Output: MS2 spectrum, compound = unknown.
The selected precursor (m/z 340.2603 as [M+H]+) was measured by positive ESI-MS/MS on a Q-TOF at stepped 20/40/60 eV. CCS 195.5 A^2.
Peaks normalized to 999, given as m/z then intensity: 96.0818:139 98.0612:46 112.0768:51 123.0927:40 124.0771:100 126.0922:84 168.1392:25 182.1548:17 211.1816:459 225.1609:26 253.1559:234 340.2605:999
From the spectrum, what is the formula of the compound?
C18H33N3O3
Chemical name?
N-(3-methylbutan-2-yl)-1-{[(oxan-4-yl)carbamoyl]methyl}piperidine-4-carboxamide
Translate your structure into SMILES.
CC(C)C(C)NC(=O)C1CCN(CC(=O)NC2CCOCC2)CC1
